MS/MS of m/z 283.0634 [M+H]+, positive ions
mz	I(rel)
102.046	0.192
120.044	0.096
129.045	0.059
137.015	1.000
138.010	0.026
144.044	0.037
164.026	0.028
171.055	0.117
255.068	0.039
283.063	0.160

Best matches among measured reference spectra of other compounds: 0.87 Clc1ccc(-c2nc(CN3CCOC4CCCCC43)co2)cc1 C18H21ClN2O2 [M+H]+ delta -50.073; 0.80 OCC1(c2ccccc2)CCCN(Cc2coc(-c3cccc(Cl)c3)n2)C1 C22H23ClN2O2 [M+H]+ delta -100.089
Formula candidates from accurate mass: C16H11ClN2O (+0.5 ppm), C10H16Cl2F4 (-1.4 ppm), C14H10N4OS (-5.0 ppm); 22 CHNOPSFCl formulas within 5 ppm
Write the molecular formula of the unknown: C16H11ClN2O
Which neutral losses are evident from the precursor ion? CO (carbon monoxide) to 255.068
Putative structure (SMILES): n1c(-c2ccc(Cl)cc2)ccnc1-c1ccc(O)cc1
Instrument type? Orbitrap ID-X
CE: NCE 60%
